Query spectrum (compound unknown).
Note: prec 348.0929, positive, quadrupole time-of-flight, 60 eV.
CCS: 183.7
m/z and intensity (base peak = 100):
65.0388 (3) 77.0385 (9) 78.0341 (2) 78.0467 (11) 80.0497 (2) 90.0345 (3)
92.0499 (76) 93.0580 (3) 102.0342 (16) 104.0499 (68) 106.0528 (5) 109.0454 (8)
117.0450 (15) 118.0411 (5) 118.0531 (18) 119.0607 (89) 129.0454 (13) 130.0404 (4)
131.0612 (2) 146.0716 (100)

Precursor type [M+H]+; M(neutral) = 348.0929 - 1.0073 = 347.0856 Da.
formula_candidates=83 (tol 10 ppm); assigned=C15H14FN5O2S; error=+1.2 ppm; rdbe=11
Main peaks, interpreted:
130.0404 C7H4N3+, loss of C8H11FN2O2S
109.0454 C7H6F+, loss of C8H9N5O2S; fluorobenzyl
104.0499 C7H6N+, loss of C8H9FN4O2S
102.0342 C7H4N+, loss of C8H11FN4O2S
77.0385 C6H5+, loss of C9H10FN5O2S; phenyl
Substructure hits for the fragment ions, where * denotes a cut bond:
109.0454 *c1cccc(F)c1C
104.0499 *Nc1cc(*)ccc1C
102.0342 *Nc1cc(*)ccc1C
Record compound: 3-fluoro-2-methyl-N-[2-methyl-5-(1H-1,2,3,4-tetrazol-1-yl)phenyl]benzene-1-sulfonamide [C15H14FN5O2S] Cc1ccc(-n2cnnn2)cc1NS(=O)(=O)c1cccc(F)c1C
